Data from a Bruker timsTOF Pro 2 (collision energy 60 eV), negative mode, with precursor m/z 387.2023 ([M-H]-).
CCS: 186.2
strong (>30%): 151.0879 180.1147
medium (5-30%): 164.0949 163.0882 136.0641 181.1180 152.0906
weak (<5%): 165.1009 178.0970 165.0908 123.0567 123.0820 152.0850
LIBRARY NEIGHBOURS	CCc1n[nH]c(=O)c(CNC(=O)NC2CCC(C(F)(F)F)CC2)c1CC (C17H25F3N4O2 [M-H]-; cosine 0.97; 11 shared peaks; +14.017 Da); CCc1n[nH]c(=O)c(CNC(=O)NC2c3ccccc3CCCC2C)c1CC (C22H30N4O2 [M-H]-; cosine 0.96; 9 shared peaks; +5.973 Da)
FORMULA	C18H27F3N4O2
RDBE	6
GROUPS	urea, trifluoromethyl
NAME	1-(1-cyclohexyl-2,2,2-trifluoroethyl)-3-[(5,6-diethyl-3-oxo-2,3-dihydropyridazin-4-yl)methyl]urea
SMILES	CCc1n[nH]c(=O)c(CNC(=O)NC(C2CCCCC2)C(F)(F)F)c1CC
